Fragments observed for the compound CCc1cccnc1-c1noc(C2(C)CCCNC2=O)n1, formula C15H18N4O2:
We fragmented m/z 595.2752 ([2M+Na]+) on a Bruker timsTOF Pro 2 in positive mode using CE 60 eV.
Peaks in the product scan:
**30-100%** 309.1320 [C15H18N4NaO2+]
**5-30%** 170.0697 [C8H9N3Na+],169.0618
**0-5%** 135.0664
